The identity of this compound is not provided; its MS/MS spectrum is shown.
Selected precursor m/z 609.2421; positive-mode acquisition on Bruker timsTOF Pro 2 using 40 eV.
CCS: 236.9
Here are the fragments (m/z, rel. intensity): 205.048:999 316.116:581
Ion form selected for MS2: [2M+Na]+. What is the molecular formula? C15H19NO5. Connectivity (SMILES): COc1ccc(OC)c(C(=O)N(C2CC2)C(C)C(=O)O)c1.
